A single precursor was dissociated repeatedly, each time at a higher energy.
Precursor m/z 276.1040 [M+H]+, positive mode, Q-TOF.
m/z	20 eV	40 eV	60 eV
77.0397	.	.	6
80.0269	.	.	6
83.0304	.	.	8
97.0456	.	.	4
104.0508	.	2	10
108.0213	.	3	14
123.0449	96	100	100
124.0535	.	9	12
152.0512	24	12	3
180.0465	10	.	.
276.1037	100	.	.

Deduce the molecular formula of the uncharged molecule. C15H14FNO3. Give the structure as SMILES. CCc1ccc(C(=O)N2CCOc3cc(F)ccc32)o1. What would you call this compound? 4-(5-ethylfuran-2-carbonyl)-7-fluoro-3,4-dihydro-2H-1,4-benzoxazine.
